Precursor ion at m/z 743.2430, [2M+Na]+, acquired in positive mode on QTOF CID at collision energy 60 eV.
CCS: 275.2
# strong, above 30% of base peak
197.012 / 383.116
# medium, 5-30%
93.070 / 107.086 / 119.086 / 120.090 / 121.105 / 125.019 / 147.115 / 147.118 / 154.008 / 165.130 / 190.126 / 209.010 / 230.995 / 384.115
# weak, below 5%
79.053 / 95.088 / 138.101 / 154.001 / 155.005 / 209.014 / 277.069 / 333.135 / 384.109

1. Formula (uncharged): C17H20N4O3S
2. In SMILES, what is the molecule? C1(C2CCOCC2)N(C(=O)c2nnc(-c3cscn3)o2)CC12CCC2
